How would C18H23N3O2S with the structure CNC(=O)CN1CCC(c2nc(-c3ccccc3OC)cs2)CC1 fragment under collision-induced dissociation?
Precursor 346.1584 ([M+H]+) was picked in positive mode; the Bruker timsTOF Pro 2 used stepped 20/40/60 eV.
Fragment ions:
INTENSE, over 30%:
346.1601 [C18H24N3O2S+]	287.1224 [C16H19N2OS+]	244.0801 [C14H14NOS+]	96.0821 [C6H10N+]
MODERATE, 5 to 30%:
228.0488 [C13H10NOS+]	192.0486 [C10H10NOS+]
FAINT, up to 5%:
258.0956 [C15H16NOS+]	177.0255 [C9H7NOS+]	150.0143	94.0663 [C6H8N+]
Ion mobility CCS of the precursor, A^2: 176.3
